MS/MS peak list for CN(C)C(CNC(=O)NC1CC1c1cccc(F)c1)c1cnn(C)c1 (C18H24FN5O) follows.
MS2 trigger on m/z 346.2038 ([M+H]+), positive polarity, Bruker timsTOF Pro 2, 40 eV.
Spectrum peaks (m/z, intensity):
152.0873:999[C9H11FN+] 124.0872:998[C6H10N3+] 135.0610:499[C9H8F+] 109.0452:355[C7H6F+] 150.0666:292[C7H8N3O+] 97.0771:167[C5H9N2+] 95.0608:149[C5H7N2+] 83.0605:141[C4H7N2+] 115.0547:108[C9H7+] 133.0457:55[C9H6F+] 105.0448:36[C6H5N2+] 132.0559:28[C7H6N3+]
Collision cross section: 185.8
